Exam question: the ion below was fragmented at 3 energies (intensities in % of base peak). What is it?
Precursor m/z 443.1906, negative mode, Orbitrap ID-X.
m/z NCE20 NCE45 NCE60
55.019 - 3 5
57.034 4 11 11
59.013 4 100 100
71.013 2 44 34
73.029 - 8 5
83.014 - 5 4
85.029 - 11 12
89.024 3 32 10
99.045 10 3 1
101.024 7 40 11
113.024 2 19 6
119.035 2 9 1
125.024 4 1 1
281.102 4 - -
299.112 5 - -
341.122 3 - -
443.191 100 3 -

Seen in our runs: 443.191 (C21H31O10-) tops the low-energy scan, 59.013 (C2H3O2-) tops the high-energy scan.
Question: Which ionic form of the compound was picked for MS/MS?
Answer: [M-H]-
Question: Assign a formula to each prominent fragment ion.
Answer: 113.024 C5H5O3-, 101.024 C4H5O3-, 89.024 C3H5O3-, 85.029 C4H5O2-, 71.013 C3H3O2-, 59.013 C2H3O2-, 57.034 C3H5O-
Question: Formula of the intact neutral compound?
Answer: C21H32O10
Question: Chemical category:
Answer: Prenol lipids / Sesquiterpenoids
Question: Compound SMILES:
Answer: CC(C=CC1(O)C2(C)COC1(C)CC(OC1OC(CO)C(O)C(O)C1O)C2)=CC(=O)O
Question: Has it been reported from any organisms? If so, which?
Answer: Juniperus phoenicea
